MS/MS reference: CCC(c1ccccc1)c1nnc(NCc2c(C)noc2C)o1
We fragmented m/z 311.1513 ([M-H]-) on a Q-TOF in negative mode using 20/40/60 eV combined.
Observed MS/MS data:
150.068;6
201.091;13
202.099;100
Ion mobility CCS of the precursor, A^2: 183.7
